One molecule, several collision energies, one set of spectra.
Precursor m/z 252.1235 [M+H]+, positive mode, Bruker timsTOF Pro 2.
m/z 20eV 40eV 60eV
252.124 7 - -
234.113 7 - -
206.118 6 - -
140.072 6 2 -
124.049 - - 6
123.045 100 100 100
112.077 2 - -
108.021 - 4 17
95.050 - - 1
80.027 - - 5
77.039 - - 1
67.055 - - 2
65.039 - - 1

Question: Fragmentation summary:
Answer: 123.045 C7H7O2+, 108.021 C6H4O2+
Question: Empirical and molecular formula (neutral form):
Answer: C13H17NO4
Question: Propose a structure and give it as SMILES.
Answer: CCc1ccc(C(=O)NC2CCC(C(=O)O)C2)o1
